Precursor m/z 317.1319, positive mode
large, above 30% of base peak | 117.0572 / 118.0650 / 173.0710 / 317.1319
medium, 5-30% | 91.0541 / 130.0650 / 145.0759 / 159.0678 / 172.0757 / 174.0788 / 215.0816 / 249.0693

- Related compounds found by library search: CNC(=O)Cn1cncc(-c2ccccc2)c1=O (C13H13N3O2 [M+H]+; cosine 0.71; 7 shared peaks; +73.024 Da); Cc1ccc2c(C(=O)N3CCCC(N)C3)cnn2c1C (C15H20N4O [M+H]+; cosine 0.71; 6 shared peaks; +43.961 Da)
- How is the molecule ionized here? [M+H]+
- Which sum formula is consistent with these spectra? C17H20N2O2S
- Annotated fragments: 249.0693 C12H13N2O2S+, 173.0710 C10H9N2O+, 159.0678 C10H9NO+, 118.0650 C8H8N+, 117.0572 C8H7N+
- Annotation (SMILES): C(SC1CCCC1)C(=O)NCc1ccnc(-c2ccco2)c1
- MS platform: Orbitrap ID-X, MSn scans merged into one pseudo-MS2
- Energy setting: stepped or merged NCE 20/40/45/60
